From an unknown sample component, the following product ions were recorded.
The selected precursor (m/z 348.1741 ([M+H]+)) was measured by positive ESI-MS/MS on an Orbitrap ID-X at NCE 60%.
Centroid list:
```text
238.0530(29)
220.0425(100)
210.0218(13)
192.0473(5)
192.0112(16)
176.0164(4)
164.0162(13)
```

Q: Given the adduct [M+H]+, what is the neutral mass? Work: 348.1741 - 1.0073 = 347.1668 Da.
Of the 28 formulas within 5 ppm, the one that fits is C18H25N3O2S (+0.2 ppm, RDBE 8).
So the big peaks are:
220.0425 C11H10NO2S+, loss of C7H16N2
192.0473 C10H10NOS+, loss of C8H16N2O
192.0112 C9H6NO2S+, loss of C9H20N2
176.0164 C9H6NOS+, loss of C9H20N2O
164.0162 C8H6NOS+, loss of C10H20N2O
Pieces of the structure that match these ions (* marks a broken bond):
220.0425 *C(=O)c1c(C)sc2ccn(CC)c(=O)c12
192.0473 *c1c(C)sc2ccn(CC)c(=O)c12
192.0112 *C(=O)c1c(C)sc2ccn(*)c(=O)c12
164.0162 *c1c(C)sc2ccn(*)c(=O)c12
Best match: 5-ETHYL-2-METHYL-3-[4-(PROPAN-2-YL)PIPERAZINE-1-CARBONYL]-4H,5H-THIENO[3,2-C]PYRIDIN-4-ONE (C18H25N3O2S), SMILES CCn1ccc2sc(C)c(C(=O)N3CCN(C(C)C)CC3)c2c1=O
